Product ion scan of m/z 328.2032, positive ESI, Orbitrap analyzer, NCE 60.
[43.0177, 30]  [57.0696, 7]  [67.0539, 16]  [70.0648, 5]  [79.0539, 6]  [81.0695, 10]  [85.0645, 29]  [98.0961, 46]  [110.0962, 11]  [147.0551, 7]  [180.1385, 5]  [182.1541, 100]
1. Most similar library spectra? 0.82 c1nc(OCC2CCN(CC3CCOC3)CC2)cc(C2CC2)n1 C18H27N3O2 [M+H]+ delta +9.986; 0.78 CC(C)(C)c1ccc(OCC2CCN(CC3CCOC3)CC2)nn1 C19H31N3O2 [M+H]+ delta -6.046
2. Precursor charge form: [M+H]+
3. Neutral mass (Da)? 327.1947
4. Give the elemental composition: C19H25N3O2
5. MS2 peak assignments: 182.1541 C11H20NO+; 98.0961 C6H12N+; 43.0177 C2H3O+
6. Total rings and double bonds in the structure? 9
7. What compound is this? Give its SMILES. O1CCCC1CN1CCC(Cn2cnc3ccccc3c2=O)CC1
